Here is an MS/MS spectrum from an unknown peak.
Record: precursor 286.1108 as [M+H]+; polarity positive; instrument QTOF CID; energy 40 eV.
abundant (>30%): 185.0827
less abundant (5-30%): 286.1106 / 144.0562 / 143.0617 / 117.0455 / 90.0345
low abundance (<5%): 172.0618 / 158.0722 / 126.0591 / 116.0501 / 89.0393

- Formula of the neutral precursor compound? C14H12FN5O
- Write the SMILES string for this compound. Cc1nc(C)c(F)c(Oc2ccc(-n3cncn3)cc2)n1
